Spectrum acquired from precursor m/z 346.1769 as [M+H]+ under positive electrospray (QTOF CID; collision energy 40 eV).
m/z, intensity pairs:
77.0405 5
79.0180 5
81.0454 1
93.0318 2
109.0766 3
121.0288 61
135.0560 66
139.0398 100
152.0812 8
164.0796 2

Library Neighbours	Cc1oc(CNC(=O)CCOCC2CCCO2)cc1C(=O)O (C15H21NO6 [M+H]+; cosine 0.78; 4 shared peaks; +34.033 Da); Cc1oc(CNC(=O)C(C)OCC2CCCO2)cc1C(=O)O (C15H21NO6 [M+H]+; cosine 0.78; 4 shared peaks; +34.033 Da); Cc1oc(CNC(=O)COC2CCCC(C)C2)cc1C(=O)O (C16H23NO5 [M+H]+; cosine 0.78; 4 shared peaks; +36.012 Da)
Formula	C18H23N3O4
Smiles	C(=O)(NCc1cc(C(=O)O)c(C)o1)c1cc(C2CC2)n(C(C)(C)C)n1
Name	5-{[(1-tert-butyl-5-cyclopropyl-1H-pyrazol-3-yl)formamido]methyl}-2-methylfuran-3-carboxylic acid
